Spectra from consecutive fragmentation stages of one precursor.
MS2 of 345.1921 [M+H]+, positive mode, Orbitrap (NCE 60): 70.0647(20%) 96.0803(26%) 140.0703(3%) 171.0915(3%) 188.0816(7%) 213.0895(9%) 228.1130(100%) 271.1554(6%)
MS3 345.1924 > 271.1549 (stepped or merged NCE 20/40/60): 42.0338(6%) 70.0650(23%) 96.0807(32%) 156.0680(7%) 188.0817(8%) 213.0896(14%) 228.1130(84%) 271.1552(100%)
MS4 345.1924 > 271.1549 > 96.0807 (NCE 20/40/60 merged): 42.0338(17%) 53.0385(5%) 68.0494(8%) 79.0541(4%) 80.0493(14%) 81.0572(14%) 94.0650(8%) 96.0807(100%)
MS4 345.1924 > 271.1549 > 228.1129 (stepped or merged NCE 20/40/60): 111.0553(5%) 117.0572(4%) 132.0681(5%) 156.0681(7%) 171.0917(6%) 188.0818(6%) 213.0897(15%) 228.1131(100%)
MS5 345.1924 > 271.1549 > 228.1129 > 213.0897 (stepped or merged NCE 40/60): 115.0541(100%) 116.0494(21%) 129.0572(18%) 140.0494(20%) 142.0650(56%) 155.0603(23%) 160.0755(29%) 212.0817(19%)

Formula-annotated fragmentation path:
C18H25N4O3+ -(C3H6O2)-> C15H19N4O+ -(C9H9N3O)-> C6H10N+
C18H25N4O3+ -(C3H6O2)-> C15H19N4O+ -(C2H5N)-> C13H14N3O+ -(CH3)-> C12H11N3O+
Q: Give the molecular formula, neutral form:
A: C18H24N4O3
Q: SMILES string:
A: CCOC(=O)CN1CCC(c2nn(C)c(=O)n2-c2ccccc2)CC1
